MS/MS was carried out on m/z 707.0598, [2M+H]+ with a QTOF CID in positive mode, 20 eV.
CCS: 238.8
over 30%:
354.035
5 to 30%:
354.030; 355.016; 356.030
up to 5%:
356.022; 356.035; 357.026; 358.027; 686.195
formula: C12H11N5O4S2
precursor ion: C24H23N10O8S4+
